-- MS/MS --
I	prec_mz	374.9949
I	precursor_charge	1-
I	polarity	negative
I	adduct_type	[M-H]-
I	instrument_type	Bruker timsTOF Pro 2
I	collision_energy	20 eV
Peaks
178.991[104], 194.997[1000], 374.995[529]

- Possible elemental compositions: C17H10Cl2N2O4 (+1.1 ppm), C13H17Cl2F2O2PS (-2.7 ppm), C11H5ClN10O2S (+4.1 ppm), C14H11Cl2F5O2 (-9.2 ppm), C17H9ClO8 (+9.5 ppm); 198 CHNOPSFCl formulas within 10 ppm
- Write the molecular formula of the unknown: C17H10Cl2N2O4
- Assigned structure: NC(=O)c1ccc(Cl)c(NC(=O)c2cc(=O)c3cc(Cl)ccc3o2)c1
